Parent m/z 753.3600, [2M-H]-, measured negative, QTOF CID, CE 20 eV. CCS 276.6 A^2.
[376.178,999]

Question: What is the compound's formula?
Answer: C20H27NO6
